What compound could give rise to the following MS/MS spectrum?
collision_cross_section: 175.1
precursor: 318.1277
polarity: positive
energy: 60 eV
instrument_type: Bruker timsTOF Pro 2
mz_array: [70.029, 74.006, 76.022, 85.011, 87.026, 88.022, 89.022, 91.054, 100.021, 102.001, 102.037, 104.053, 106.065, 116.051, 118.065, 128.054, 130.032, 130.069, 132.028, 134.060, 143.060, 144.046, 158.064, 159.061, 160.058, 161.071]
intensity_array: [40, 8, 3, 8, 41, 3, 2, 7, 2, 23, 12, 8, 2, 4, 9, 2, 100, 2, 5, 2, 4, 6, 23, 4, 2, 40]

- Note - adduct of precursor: [M+H]+
- Mass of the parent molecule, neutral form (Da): 317.1198
- Parent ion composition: C16H20N3O2S+
- Assign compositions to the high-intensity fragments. 161.071 C9H9N2O+; 158.064 C7H12NOS+; 130.032 C5H8NOS+; 87.026 C4H7S+; 70.029 C3H4NO+
- Can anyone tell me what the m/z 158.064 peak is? C7H12NOS+
- What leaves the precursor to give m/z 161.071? C7H11NOS
- Identify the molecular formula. C16H19N3O2S
- Which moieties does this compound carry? amide, thioether, benzene ring, pyrimidine
- Canonical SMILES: Cc1cccc2c(=O)n(CCC(=O)N3CCSCC3)cnc12
